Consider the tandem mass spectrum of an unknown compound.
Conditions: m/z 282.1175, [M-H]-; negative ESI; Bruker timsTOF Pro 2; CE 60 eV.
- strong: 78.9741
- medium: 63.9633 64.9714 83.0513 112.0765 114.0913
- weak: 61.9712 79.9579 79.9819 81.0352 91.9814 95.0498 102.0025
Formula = C14H21NO3S
Smiles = c1(C)ccccc1CS(=O)(=O)NCC1CCCC1O
